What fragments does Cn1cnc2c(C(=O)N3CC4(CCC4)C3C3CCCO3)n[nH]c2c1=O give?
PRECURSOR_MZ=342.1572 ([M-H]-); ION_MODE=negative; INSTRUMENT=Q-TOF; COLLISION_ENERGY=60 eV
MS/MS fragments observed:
| m/z | rel_int |
| :--- | :--- |
| 90.009 | 3 |
| 106.029 | 40 |
| 107.012 | 11 |
| 120.033 | 6 |
| 120.044 | 15 |
| 122.035 | 2 |
| 134.024 | 100 |
| 147.032 | 4 |
| 149.047 | 39 |
| 162.054 | 7 |
| 174.043 | 3 |
| 176.034 | 3 |
| 204.052 | 16 |
CCS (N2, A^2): 188.7
